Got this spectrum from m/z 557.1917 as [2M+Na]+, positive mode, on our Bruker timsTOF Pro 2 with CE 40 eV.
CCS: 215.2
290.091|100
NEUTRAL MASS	267.1008
FORMULA	C15H13N3O2
PRECURSOR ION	C30H26N6NaO4+
FRAGMENTS	290.091 C15H13N3NaO2+
